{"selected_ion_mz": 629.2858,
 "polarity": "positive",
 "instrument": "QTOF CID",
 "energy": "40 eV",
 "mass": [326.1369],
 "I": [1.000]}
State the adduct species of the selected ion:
[2M+Na]+
Monoisotopic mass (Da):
303.1471
Elemental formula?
C17H21NO4
